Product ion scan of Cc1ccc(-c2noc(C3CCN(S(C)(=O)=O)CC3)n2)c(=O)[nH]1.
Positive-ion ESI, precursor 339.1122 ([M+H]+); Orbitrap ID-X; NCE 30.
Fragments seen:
"m/e","I","Annotation"
"82.0649","0.03","C5H8N+"
"83.0728","0.03","C5H9N+"
"84.0805","0.18","C5H10N+"
"98.0598","0.02",""
"108.0111","0.11","C2H6NO2S+"
"150.0660","0.88","C7H8N3O+"
"162.0582","1.00","C6H12NO2S+"
"190.0532","0.04",""
"339.1123","0.04","C14H19N4O4S+"
